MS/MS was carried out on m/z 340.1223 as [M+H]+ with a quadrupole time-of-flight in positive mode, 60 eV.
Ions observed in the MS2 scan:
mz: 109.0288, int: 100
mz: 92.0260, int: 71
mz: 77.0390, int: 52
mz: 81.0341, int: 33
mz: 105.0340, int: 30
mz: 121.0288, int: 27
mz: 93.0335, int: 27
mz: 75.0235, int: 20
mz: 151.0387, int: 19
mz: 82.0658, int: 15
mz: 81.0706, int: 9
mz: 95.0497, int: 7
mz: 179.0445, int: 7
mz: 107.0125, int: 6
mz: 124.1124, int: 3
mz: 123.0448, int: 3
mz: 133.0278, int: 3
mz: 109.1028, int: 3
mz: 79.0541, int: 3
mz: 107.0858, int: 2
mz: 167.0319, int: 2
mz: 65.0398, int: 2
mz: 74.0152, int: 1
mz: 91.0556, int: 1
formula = C16H21NO5S
smiles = O=C(O)COc1ccc(S(=O)(=O)N2CCC3CCCCC32)cc1
name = rac-2-{4-[(3aR,7aR)-octahydro-1H-indole-1-sulfonyl]phenoxy}acetic acid
